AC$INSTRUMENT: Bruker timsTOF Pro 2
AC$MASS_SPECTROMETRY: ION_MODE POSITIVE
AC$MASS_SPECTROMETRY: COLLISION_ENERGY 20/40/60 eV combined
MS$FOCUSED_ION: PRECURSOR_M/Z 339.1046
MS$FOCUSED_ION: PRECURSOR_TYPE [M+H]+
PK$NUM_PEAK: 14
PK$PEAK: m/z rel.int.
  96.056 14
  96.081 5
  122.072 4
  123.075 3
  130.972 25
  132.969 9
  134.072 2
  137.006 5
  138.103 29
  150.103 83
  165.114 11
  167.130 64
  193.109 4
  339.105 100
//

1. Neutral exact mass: 338.0968
2. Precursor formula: C15H20ClN4OS+
3. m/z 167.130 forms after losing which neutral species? C7H5ClOS
4. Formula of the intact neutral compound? C15H19ClN4OS
5. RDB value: 8
6. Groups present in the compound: amide, thiophene, aryl chloride
7. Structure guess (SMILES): N(Cc1nnc2n1CCCCC2)C(=O)CCc1ccc(Cl)s1
